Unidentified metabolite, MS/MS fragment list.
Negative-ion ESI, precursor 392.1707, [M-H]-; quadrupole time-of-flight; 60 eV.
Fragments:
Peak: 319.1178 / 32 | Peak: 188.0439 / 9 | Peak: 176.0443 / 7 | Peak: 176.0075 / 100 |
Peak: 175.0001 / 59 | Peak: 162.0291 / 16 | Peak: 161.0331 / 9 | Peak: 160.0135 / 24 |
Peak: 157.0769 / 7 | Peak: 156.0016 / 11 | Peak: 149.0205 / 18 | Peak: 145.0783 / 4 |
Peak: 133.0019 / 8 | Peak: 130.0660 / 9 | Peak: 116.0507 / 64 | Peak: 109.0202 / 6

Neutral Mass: 393.1776
Precursor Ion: C19H21F3N5O-
Fragments: 319.1178 C16H14F3N4-; 176.0075 C5HF3N3O-; 162.0291 C5H3F3N3-; 160.0135 C5HF3N3-; 116.0507 C8H6N-
Formula: C19H22F3N5O
Rdbe: 10
Groups: aniline nitrogen, urea, benzene ring, pyrazole, trifluoromethyl
Smiles: CCn1ncc(NC(=O)N2CCCN3c4ccccc4CC3C2)c1C(F)(F)F
